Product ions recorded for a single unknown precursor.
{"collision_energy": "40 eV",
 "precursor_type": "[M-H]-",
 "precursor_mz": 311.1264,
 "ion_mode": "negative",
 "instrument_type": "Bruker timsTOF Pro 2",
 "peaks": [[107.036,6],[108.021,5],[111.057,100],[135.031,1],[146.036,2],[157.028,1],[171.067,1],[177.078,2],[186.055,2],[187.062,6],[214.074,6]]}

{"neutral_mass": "312.1335", "fragments": "214.074 C10H8N5O-, 187.062 C9H7N4O-, 111.057 C5H7N2O-", "formula": "C15H16N6O2", "smiles": "CCCc1nc(Cn2cc(NC(=O)c3ccncc3)cn2)no1"}
